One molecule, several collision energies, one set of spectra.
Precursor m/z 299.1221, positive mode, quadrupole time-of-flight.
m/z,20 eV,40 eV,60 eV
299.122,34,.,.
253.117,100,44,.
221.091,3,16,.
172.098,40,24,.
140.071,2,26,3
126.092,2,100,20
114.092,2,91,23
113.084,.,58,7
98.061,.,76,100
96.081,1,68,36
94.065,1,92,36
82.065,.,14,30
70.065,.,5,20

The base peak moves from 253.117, C10H16F3N2O2+, at the lowest energy to 98.061, C5H8NO+, at the highest.
How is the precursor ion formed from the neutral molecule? [M+H]+. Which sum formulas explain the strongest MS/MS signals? 253.117 C10H16F3N2O2+, 221.091 C9H12F3N2O+, 172.098 C8H14NO3+, 140.071 C7H10NO2+, 126.092 C7H12NO+, 114.092 C6H12NO+, 113.084 C6H11NO+, 98.061 C5H8NO+. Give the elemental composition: C11H17F3N2O4. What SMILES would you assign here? COCC1(C(=O)O)CCCN1CC(=O)NCC(F)(F)F.
